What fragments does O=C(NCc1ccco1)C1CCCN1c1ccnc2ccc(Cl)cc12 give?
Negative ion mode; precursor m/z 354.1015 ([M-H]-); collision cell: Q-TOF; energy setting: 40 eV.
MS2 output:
188.0150   1.00,
229.0167   0.92,
203.0385   0.72,
162.0120   0.65,
177.0213   0.21,
195.0910   0.20,
96.0451   0.15,
231.0721   0.09
CCS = 184.5
